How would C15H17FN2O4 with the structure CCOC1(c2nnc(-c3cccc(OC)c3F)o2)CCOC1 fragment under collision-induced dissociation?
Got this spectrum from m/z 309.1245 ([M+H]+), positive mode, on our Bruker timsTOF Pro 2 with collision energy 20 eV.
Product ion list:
71.0490   7 / 87.0440   27 / 115.0757   80 / 193.0415   17 / 195.0572   33 / 235.0877   6 / 263.0834   11 / 309.1252   100
CCS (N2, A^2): 169.7
